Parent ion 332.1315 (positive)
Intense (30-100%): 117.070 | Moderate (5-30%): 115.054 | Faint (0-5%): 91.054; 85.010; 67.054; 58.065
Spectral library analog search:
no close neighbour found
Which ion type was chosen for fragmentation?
[M+H]+
Candidate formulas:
C18H21NO3S (0.0 ppm), C16H23F2NS2 (+0.7 ppm), C11H27ClN3O2PS (-2.4 ppm), C18H19ClFN3 (-2.8 ppm), C12H24Cl2FN3O2 (+3.8 ppm); 28 CHNOPSFCl formulas within 5 ppm
Based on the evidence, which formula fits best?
C18H21NO3S
Determine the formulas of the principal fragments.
117.070 C9H9+; 115.054 C9H7+; 91.054 C7H7+; 67.054 C5H7+; 58.065 C3H8N+
Which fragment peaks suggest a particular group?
91.054 = benzyl/tropylium
Can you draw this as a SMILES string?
C=CCN(C(=O)CC1C=CS(=O)(=O)C1)C1CCc2ccccc21
Which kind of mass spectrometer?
Orbitrap ID-X
Collision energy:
NCE 60%
